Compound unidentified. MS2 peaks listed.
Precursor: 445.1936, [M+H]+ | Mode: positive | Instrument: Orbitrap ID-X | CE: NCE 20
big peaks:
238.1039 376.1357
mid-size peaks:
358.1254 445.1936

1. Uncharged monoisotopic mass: 444.1861
2. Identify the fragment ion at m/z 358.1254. C20H18F2NO3+
3. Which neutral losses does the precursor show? C4H9NO (morpholine) to 358.1254
4. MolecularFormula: C24H26F2N2O4
5. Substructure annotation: amide, benzene ring, piperidine, morpholine, aryl fluoride
6. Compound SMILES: O=C(c1ccc(OCC2CCCN(C(=O)c3ccc(F)c(F)c3)C2)cc1)N1CCOCC1
